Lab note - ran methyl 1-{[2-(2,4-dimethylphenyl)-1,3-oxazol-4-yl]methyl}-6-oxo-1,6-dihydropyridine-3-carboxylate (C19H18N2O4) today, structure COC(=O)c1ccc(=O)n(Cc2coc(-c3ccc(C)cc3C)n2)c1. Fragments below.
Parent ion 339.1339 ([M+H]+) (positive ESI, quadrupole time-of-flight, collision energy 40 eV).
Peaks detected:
[91.054] 0.093; [115.054] 0.026; [116.062] 0.069; [129.070] 0.039; [131.086] 1.000
[158.097] 0.133; [186.092] 0.044
Collision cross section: 182.8
